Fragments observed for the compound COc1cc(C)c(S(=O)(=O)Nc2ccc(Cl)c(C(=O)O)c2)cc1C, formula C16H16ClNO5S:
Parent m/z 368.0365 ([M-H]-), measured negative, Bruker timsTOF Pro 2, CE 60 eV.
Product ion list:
<pre>
208.077 [1000],
135.045 [155],
120.058 [112],
136.053 [97],
166.009 [97],
125.005 [97],
159.068 [89],
180.082 [74],
138.015 [68],
119.051 [47],
207.069 [45],
157.066 [40]
</pre>
CCS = 182.9
